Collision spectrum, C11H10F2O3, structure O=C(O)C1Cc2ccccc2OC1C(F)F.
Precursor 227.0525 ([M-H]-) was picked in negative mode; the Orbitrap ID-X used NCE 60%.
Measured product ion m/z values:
>30% at m/z 143.050.
5-30% at m/z 41.003, 115.055, 117.034.
<5% at m/z 67.019, 93.034, 141.034.
